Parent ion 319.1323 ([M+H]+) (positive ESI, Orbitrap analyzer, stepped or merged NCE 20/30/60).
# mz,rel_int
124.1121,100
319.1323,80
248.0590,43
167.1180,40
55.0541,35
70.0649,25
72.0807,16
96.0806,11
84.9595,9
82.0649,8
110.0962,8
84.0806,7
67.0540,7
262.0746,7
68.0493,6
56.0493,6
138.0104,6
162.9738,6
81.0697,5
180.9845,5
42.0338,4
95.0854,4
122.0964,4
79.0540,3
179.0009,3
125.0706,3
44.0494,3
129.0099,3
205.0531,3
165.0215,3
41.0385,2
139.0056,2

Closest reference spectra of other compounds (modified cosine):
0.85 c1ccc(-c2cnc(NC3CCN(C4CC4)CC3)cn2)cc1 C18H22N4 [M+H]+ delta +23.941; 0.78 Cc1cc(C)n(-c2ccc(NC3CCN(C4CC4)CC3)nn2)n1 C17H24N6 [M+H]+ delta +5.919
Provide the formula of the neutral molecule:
C16H19ClN4O
Parent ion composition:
C16H20ClN4O+
Elucidated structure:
Clc1cccc(-c2nnc(NC3CCN(C4CC4)CC3)o2)c1
